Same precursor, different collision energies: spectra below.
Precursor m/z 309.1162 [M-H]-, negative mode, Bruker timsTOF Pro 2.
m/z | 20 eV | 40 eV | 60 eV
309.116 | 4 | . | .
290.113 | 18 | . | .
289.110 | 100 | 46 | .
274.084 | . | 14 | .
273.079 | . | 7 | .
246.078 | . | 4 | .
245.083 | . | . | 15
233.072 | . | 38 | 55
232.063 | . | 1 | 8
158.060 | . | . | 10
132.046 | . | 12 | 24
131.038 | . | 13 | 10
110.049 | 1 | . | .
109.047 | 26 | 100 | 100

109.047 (C7H6F-) becomes the base peak at high energy, while 289.110 (C17H13N4O-) holds that role at low energy.
MS2 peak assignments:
289.110 C17H13N4O-, 274.084 C16H10N4O-, 245.083 C15H9N4-, 132.046 C8H6NO-, 109.047 C7H6F-
Which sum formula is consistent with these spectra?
C17H15FN4O
What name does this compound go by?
2-(2-fluorophenyl)-N-[3-(4-methyl-4H-1,2,4-triazol-3-yl)phenyl]acetamide
Give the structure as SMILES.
Cn1cnnc1-c1cccc(NC(=O)Cc2ccccc2F)c1
